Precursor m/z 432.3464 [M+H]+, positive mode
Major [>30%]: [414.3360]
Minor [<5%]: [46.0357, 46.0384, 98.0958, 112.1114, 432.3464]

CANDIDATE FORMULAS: C20H42FN7O2 (+1.7 ppm), C27H45NO3 (-1.9 ppm), C20H45N7OS (-3.5 ppm), C23H41N7O (+4.3 ppm), C24H46FNO4 (-4.6 ppm); 9 CHNOPSFCl formulas within 5 ppm
FORMULA: C27H45NO3
RDBE: 6
CLASS: Steroids and steroid derivatives / Steroidal alkaloids
SMILES: CC1CCC2N(C1)CC1C3CC4C(CC(O)C5CC(O)CCC54C)C3CCC1C2(C)O
NAME: Isoverticine
MAIN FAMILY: Liliaceae
INSTRUMENT: Orbitrap ID-X
COLLISION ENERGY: 60% (normalized)
